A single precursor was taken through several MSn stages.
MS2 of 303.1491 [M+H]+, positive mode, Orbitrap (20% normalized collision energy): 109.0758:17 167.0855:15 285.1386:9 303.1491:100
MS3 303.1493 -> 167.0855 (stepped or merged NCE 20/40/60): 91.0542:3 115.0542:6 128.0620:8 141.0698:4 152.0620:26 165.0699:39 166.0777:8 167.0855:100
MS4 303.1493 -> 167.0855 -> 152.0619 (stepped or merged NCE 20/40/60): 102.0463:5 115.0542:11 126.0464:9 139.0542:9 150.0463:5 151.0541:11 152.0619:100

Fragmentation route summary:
C20H19N2O+ -(C7H8N2O)-> C13H11+ -(CH3)-> C12H8+
formula: C20H18N2O
smiles: Cc1ccc(NC(=O)Cc2ccc(-c3ccccc3)cc2)nc1
